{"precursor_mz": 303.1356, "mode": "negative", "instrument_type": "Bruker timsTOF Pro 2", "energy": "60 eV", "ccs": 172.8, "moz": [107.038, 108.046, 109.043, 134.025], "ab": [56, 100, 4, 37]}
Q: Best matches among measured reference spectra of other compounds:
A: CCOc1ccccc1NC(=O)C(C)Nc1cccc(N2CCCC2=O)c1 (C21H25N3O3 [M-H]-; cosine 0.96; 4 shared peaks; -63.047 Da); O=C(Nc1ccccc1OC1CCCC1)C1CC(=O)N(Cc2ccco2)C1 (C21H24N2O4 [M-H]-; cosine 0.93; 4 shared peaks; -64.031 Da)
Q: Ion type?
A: [M-H]-
Q: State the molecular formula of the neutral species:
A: C16H20N2O4
Q: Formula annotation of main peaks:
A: 134.025 C7H4NO2-; 109.043 C5H5N2O-; 108.046 C6H6NO-; 107.038 C6H5NO-
Q: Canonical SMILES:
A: O=C1CC(C(=O)Nc2ccccc2OC2CCOC2)CCN1
